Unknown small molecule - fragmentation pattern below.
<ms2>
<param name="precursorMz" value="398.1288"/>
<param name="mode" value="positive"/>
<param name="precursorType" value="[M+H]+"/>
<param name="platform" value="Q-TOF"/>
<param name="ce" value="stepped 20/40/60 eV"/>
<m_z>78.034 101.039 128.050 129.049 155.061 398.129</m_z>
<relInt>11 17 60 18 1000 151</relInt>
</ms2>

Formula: C19H19N5O3S
Smiles: CCS(=O)(=O)N1CCc2c(ncn(Cc3cn4ccccc4c3C#N)c2=O)C1
